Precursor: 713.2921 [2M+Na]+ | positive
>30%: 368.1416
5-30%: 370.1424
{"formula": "C18H23N3O2S", "precursor_ion": "C36H46N6NaO4S2+", "instrument": "Bruker timsTOF Pro 2", "collision_energy": "40 eV", "ccs": "261.8"}
